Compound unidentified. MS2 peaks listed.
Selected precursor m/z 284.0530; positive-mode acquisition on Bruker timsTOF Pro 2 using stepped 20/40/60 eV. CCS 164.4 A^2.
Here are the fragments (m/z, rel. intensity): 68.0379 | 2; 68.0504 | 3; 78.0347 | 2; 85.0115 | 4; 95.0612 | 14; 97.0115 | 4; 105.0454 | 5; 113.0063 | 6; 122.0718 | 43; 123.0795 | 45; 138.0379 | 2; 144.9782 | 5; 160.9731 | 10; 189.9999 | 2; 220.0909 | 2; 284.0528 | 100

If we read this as [M+H]+, the neutral should be 284.0530 - 1.0073 = 283.0457 Da.
With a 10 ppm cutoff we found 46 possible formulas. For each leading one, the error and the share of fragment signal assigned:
C8H14FN3O3S2 -1.2 ppm, 100%
C6H8F3N7OS -2.1 ppm, 99%
C11H13N3O2S2 +2.8 ppm, 100%
C8H11F2N3O4S +6.7 ppm, 100%
Fragment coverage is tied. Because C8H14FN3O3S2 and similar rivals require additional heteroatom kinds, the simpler C11H13N3O2S2 is chosen (+2.8 ppm; RDBE 7).
Key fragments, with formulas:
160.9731 C5H5O2S2+, loss of C6H9N3
144.9782 C5H5OS2+, loss of C6H9N3O
122.0718 C6H8N3+, loss of C5H6O2S2
105.0454 C6H5N2+, loss of C5H9NO2S2
97.0115 C5H5S+, loss of C6H9N3O2S
95.0612 C5H7N2+, loss of C6H7NO2S2
85.0115 C4H5S+, loss of C7H9N3O2S
Match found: C11H13N3O2S2 / Cc1csc(S(=O)(=O)N2CCCc3n[nH]cc32)c1
